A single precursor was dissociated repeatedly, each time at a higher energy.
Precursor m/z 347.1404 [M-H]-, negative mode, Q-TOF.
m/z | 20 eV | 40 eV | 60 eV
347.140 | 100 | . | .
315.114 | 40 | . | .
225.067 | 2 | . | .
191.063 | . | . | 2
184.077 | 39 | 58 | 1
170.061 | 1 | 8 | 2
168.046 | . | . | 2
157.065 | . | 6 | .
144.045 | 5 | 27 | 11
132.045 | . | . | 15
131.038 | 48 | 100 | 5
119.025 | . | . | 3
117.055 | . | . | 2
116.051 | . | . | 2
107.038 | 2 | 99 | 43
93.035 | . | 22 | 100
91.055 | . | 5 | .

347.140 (C21H19N2O3-) dominates at low energy and 93.035 (C6H5O-) at high energy.
Fragments	315.114 C20H15N2O2-; 184.077 C12H10NO-; 144.045 C9H6NO-; 132.045 C8H6NO-; 131.038 C8H5NO-; 107.038 C6H5NO-; 93.035 C6H5O-
Formula	C21H20N2O3
Smiles	COCc1ccccc1C(=O)NCc1ccc(Oc2ccccc2)nc1
